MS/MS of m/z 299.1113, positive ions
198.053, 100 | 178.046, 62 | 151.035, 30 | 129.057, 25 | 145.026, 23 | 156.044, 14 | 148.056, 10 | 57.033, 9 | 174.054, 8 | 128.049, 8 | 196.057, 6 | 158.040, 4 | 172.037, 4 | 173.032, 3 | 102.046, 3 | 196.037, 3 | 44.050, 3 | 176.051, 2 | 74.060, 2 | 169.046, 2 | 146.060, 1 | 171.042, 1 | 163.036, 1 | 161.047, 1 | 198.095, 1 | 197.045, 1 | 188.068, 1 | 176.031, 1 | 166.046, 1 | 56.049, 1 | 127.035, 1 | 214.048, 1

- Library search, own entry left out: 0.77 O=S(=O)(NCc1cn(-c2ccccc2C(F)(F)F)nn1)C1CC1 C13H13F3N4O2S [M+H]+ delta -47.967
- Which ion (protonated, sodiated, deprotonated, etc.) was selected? [M+H]+
- What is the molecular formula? C13H13F3N4O
- Major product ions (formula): 145.026 C7H4F3+; 57.033 C3H5O+
- Annotation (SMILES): CCC(=O)NCc1cn(-c2cccc(C(F)(F)F)c2)nn1
- MS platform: Orbitrap ID-X
- Energy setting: NCE 60
